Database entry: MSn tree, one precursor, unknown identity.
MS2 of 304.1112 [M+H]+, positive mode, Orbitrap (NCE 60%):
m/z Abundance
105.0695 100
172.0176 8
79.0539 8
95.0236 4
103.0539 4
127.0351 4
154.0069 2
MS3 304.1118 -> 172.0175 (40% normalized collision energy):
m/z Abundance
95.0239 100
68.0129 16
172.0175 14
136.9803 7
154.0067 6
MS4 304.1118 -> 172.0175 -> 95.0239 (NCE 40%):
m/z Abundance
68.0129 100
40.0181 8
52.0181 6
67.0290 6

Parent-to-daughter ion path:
C15H18N3O2S+ -(C10H12)-> C5H6N3O2S+
FORMULA: C15H17N3O2S
SMILES: c1(C)ccc(CSc2ncc(C(=O)OCC)c(N)n2)cc1
